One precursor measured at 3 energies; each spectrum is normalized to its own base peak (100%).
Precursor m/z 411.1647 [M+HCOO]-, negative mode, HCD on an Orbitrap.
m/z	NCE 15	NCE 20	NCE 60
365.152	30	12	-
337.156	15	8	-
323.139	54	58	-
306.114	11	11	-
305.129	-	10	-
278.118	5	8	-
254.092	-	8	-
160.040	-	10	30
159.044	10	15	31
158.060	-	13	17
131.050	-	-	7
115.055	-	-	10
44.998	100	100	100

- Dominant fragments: 158.060 C10H8NO-
- Neutral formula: C18H21F3N4O
- Top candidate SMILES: O=C(NCc1ccccc1-n1cccn1)C1CCCN(CC(F)(F)F)C1
